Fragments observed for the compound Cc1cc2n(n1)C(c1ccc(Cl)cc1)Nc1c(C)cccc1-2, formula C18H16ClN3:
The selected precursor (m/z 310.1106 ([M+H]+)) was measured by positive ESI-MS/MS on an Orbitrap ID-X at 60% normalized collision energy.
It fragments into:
major [>30%]: 125.015 [C7H6Cl+] / 184.087 [C11H10N3+] / 198.103 [C12H12N3+] | moderate [5-30%]: 130.065 / 147.056 / 154.065 [C11H8N+] / 157.076 [C10H9N2+] / 171.092 [C11H11N2+] / 172.100 [C11H12N2+] / 183.080 [C11H9N3+] / 207.105 / 257.108 [C18H13N2+]
